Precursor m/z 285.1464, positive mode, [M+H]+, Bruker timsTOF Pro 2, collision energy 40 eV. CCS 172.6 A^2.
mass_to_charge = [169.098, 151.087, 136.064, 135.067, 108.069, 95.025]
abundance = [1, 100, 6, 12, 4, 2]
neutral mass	284.1386
formula	C14H16N6O
smiles	CC(C)(C)c1cc(C(=O)Nc2ccnc3ccnn23)[nH]n1
